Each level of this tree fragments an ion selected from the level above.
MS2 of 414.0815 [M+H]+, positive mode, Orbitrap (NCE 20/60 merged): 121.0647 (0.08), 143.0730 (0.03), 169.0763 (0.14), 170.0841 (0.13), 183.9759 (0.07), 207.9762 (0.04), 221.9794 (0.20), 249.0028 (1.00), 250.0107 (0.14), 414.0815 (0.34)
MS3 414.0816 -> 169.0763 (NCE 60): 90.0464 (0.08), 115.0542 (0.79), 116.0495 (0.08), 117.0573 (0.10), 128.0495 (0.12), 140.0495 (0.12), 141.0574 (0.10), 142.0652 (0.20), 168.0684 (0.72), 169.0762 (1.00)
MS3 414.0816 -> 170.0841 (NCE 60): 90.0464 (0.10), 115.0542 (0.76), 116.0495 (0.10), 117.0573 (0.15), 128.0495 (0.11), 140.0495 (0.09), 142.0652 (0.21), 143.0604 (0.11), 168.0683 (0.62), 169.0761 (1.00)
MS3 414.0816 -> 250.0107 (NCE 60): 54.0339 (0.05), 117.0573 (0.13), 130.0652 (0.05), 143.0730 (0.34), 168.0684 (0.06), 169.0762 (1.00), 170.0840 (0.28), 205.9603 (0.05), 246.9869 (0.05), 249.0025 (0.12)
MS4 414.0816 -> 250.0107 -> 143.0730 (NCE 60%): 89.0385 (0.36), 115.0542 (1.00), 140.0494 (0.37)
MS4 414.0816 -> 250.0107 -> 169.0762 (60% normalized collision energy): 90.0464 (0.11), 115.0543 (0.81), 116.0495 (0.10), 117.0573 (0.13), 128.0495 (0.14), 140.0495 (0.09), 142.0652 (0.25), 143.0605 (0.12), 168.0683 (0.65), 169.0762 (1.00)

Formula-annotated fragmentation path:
C20H21BrN3O2+ -(C9H12BrNO2)-> C11H9N2+
C20H21BrN3O2+ -(C9H11BrNO2)-> C11H10N2+
C20H21BrN3O2+ -(C9H10NO2)-> C11H11BrN2+ -(CH2BrN)-> C10H9N+
C20H21BrN3O2+ -(C9H10NO2)-> C11H11BrN2+ -(BrH2)-> C11H9N2+
1. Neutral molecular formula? C20H20BrN3O2
2. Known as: (Rac)-NMDAR antagonist 1
3. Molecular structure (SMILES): C(Cc1ccc(O)cc1)NC(=O)C1CCC2=Nc3ccc(Br)cc3CN21
